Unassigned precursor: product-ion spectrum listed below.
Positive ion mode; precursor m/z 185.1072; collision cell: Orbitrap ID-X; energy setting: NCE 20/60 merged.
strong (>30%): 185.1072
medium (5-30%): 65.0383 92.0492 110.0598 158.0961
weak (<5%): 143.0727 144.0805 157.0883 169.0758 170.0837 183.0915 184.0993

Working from [M+H]+: M = 185.1072 - 1.0073 = 184.0999 Da.
Formula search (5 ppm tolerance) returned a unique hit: C12H12N2 [-0.7 ppm; RDBE 8].
Diagnostic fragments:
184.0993 C12H12N2+, loss of H
169.0758 C11H9N2+, loss of CH4
92.0492 C6H6N+, loss of C6H7N
Taken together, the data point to 5,5'-Dimethyl-2,2'-bipyridine (C12H12N2; Cc1ccc(-c2ccc(C)cn2)nc1).
Assign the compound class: Organoheterocyclic compounds > Pyridines and derivatives > Bipyridines and oligopyridines
